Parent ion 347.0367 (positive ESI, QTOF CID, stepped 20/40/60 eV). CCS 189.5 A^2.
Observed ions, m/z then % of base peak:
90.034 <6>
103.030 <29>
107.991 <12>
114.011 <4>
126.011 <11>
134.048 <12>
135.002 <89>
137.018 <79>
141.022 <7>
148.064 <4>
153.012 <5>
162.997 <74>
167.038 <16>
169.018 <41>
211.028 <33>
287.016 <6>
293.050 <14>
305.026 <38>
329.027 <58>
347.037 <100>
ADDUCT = [M+H]+
NEUTRAL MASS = 346.0291
PRECURSOR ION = C15H12ClN4O2S+
FRAGMENTS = 329.027 C15H10ClN4OS+; 305.026 C13H10ClN4OS+; 293.050 C15H9N4OS+; 287.016 C13H8ClN4S+; 141.022 C6H6ClN2+; 135.002 C6H3N2S+; 103.030 C6H3N2+; 90.034 C6H4N+
NEUTRAL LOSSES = H2O (water) to 329.027, C2H2O (ketene) to 305.026
FORMULA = C15H11ClN4O2S
RDBE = 12
GROUPS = amide, benzene ring, pyridine, thiazole, aryl chloride
SMILES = CC(=O)Nc1cc(NC(=O)c2nc3cccnc3s2)ccc1Cl
NAME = N-(4-chloro-3-acetamidophenyl)-[1,3]thiazolo[5,4-b]pyridine-2-carboxamide
